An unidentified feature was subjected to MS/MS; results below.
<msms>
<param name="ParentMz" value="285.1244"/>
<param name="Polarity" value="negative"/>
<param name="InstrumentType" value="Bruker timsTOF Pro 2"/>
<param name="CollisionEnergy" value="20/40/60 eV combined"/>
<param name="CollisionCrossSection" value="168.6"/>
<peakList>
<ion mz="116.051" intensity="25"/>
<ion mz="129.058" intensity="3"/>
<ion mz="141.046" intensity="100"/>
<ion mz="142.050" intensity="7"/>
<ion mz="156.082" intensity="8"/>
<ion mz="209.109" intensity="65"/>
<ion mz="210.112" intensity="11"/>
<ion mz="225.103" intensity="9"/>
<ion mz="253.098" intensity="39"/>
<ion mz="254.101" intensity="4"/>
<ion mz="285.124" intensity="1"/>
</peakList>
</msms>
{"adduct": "[M-H]-", "neutral_mass": "286.1317", "precursor_ion": "C16H17N2O3-", "fragments": "253.098 C15H13N2O2-, 225.103 C14H13N2O-, 209.109 C14H13N2-, 141.046 C9H5N2-, 116.051 C8H6N-", "neutral_losses": "CH4O (methanol) to 253.098", "formula": "C16H18N2O3", "rdbe": "9", "groups": "ester, amide, methoxy, benzene ring, indole", "smiles": "COC(=O)C1(NC(=O)c2cccc3cc[nH]c23)CCCC1"}
